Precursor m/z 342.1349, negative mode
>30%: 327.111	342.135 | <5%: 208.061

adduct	[M-H]-
candidate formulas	C10H23FN5O5P (+0.3 ppm), C19H21NO5 (+0.6 ppm), C12H18F5N5O (-2.8 ppm), C13H22N5O4P (+3.6 ppm), C9H22FN7O4S (-4.7 ppm); 26 CHNOPSFCl formulas within 5 ppm
formula	C19H21NO5
name	N-Trans-Sinapoyltyramine
smiles	COc1cc(C=CC(=O)NCCc2ccc(O)cc2)cc(OC)c1O
reported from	Raphanus sativus, Lindera glauca
instrument	Orbitrap ID-X
collision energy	NCE 20
